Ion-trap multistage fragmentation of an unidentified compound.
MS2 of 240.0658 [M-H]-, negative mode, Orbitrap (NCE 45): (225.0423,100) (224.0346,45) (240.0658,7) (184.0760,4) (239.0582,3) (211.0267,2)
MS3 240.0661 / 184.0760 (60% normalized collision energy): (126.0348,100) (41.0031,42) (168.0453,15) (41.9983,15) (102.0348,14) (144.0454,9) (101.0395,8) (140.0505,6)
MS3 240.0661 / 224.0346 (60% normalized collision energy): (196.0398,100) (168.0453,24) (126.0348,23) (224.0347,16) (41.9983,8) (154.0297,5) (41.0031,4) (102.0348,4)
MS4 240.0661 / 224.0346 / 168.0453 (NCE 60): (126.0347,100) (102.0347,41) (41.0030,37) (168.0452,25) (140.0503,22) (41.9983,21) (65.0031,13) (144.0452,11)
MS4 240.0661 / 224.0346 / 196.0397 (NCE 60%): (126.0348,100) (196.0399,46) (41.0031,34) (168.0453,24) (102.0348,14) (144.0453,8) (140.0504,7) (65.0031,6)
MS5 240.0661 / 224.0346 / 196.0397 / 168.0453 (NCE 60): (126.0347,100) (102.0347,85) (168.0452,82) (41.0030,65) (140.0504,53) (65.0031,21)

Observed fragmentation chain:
C14H10NO3-, minus C2O2 gives C12H10NO-
C14H10NO3-, minus CH4 gives C13H6NO3-, minus C2O2 gives C11H6NO-
C14H10NO3-, minus CH4 gives C13H6NO3-, minus CO gives C12H6NO2-, minus CO gives C11H6NO-
Q: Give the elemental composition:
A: C14H11NO3
Q: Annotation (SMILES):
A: CC1(C)C(=O)NC2=C1C(=O)C(=O)c1ccccc12
